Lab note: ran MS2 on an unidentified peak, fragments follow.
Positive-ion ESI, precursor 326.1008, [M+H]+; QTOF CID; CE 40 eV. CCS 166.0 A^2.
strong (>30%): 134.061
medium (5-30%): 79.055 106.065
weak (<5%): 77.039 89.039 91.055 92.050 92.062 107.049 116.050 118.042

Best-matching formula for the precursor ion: C16H15F3NO3+. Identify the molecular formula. C16H14F3NO3. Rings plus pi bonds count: 9. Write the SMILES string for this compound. NC(=O)c1cccc(COc2ccccc2OCC(F)(F)F)c1.
